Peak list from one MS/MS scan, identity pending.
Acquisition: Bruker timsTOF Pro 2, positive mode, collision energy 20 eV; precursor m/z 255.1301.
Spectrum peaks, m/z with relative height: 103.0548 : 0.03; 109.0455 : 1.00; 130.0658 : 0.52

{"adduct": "[M+H]+", "formula": "C16H15FN2", "smiles": "c1(C(C)NCc2ccc(F)cc2)ccc(C#N)cc1"}
